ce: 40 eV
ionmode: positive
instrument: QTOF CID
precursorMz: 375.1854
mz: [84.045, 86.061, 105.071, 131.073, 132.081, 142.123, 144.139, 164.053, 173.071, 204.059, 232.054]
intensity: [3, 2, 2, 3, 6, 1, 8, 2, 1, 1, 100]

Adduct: [M+H]+
Formula: C19H26N4O2S
Smiles: Cc1cc(C)cc(-c2nnc(NC(=O)N3CCCOC(C(C)C)C3)s2)c1
Name: N-[5-(3,5-dimethylphenyl)-1,3,4-thiadiazol-2-yl]-2-(propan-2-yl)-1,4-oxazepane-4-carboxamide
